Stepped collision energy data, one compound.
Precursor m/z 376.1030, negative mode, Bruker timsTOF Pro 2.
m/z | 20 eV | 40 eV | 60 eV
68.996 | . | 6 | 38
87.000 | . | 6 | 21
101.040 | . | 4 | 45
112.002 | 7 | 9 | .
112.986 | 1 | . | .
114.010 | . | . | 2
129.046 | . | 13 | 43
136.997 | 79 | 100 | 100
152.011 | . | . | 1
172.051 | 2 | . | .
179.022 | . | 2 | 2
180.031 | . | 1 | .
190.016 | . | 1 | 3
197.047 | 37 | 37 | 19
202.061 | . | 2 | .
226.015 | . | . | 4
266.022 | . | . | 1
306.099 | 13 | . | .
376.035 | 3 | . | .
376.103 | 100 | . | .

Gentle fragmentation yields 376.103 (C17H13F3N5O2-) as the main ion, while stronger fragmentation makes 136.997 (C3F3N2O-) the main ion.
Question: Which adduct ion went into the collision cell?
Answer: [M-H]-
Question: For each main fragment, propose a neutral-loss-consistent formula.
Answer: 306.099 C16H12N5O2-, 136.997 C3F3N2O-, 129.046 C8H5N2-, 68.996 CF3-
Question: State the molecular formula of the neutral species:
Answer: C17H14F3N5O2
Question: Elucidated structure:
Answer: O=C(NC1(c2noc(C(F)(F)F)n2)CCCC1)c1cnnc2ccccc12
